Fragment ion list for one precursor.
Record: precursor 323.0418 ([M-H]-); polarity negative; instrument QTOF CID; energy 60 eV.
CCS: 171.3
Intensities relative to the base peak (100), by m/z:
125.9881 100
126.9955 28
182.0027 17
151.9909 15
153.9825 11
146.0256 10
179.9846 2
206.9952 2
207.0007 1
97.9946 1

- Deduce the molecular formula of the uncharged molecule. C12H12ClF3N2O3
- Compound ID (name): 2-[(3-chloro-4-hydroxyphenyl)formamido]-N-methyl-N-(2,2,2-trifluoroethyl)acetamide
- Which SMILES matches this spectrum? CN(CC(F)(F)F)C(=O)CNC(=O)c1ccc(O)c(Cl)c1
